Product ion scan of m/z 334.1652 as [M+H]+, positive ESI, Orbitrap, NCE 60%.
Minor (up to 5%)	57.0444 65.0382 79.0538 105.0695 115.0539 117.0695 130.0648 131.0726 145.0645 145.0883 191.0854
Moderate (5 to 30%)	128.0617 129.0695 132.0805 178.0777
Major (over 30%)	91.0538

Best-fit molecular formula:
C19H19N5O
Annotation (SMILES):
O=C(Cn1cnnn1)N1CCc2ccccc2C1Cc1ccccc1
